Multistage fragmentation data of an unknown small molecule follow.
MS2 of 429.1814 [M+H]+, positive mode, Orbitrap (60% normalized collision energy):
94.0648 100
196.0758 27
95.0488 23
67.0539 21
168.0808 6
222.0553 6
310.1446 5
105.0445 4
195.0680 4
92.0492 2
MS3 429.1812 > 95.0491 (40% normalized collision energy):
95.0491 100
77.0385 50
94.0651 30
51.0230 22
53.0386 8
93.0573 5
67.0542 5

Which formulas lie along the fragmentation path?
C26H25N2O4+ -(C20H18N2O3)-> C6H7O+
What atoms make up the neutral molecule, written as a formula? C26H24N2O4. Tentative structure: O=C(Nc1ccccc1)Nc1ccc(-c2ccc(C(=O)C3CCCC3C(=O)O)cc2)cc1.
